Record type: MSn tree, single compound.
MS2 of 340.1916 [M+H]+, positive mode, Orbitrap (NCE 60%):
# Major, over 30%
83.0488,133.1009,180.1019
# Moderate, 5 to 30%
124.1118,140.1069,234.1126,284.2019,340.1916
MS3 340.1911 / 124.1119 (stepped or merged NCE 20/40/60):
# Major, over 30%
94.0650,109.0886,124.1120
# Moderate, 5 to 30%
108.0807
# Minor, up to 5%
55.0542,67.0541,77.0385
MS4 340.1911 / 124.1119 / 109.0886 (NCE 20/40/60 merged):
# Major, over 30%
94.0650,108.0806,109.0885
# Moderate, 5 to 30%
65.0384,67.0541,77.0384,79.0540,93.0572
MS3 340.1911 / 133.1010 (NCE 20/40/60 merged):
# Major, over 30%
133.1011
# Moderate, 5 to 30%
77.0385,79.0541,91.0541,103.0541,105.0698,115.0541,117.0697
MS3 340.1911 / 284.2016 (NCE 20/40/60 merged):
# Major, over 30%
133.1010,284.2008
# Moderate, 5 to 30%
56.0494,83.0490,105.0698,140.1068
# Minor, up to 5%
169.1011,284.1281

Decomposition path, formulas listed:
C21H26NO3+, minus C2O2 gives C19H26NO+
Q: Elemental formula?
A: C21H25NO3
Q: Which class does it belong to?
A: Phenylquinolines
Q: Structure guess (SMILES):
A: c1(C)cc(C)cc(C)c1-c1c(O)c2c(n(C)c1=O)CC(C)(C)CC2=O
